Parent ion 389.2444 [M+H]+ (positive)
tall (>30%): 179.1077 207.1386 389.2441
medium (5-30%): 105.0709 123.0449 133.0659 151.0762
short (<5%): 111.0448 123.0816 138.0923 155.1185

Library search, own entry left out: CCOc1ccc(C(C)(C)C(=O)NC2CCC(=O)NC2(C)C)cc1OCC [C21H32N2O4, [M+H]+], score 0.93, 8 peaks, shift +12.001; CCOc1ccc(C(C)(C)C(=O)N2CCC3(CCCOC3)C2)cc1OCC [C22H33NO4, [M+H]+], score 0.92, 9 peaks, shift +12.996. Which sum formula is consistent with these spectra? C22H32N2O4. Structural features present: amide; lactam; benzene ring. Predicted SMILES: CCOc1ccc(C(C)(C)C(=O)NC2CCC(=O)NC23CCC3)cc1OCC. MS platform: Bruker timsTOF Pro 2. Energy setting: 20/40/60 eV combined. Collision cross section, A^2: 189.9.
